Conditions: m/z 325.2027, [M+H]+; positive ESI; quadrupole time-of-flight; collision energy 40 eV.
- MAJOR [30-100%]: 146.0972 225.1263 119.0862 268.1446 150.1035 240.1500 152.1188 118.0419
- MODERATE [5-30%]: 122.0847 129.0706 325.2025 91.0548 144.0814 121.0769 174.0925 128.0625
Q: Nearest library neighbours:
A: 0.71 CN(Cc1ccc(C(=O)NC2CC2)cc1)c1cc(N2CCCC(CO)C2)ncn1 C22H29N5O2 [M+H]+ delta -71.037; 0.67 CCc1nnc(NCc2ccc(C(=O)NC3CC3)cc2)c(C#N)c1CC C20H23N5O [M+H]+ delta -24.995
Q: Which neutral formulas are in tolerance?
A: C19H24N4O (+1.3 ppm), C11H28N6O3S (+3.3 ppm), C16H30F2O2S (+6.1 ppm), C14H30FN2O3P (-7.4 ppm), C16H28N4OS (-9.1 ppm); 24 CHNOPSFCl formulas within 10 ppm
Q: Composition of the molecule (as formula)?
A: C19H24N4O
Q: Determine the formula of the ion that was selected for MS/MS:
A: C19H25N4O+
Q: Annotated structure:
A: CCc1nc(C)cc(N(C)Cc2ccc(C(=O)NC3CC3)cc2)n1
Q: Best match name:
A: N-cyclopropyl-4-{[(2-ethyl-6-methylpyrimidin-4-yl)(methyl)amino]methyl}benzamide
